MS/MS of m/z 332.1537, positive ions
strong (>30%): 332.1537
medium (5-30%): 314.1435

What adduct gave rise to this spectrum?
[M+H]+
Candidate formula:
C16H21N5OS
Precursor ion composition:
C16H22N5OS+
What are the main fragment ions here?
314.1435 C16H20N5S+
Loss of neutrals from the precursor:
H2O (water) to 314.1435
What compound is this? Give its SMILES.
Cc1nc(NCCNC(=O)c2cccs2)cc(N2CCCC2)n1
Instrument:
Orbitrap ID-X
Collision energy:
NCE 20
